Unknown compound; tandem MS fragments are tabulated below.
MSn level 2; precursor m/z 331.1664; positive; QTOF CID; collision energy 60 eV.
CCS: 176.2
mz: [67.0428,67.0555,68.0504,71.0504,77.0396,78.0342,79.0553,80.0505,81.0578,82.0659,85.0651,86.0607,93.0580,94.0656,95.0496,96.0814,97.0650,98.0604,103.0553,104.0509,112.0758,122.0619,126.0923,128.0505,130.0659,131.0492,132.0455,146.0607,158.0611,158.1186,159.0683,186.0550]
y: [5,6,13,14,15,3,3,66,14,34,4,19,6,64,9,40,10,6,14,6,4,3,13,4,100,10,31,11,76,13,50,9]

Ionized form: [M+H]+
Composition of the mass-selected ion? C18H23N2O4+
How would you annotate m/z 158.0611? C10H8NO+
Loss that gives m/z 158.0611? C8H15NO3
Informative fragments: 77.0396 = phenyl
What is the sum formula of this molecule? C18H22N2O4
Detected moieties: amide, methoxy, benzene ring, pyridine, pyrrolidine
Give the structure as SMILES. COCC1CC(OC)CN1C(=O)Cn1ccc(=O)c2ccccc21
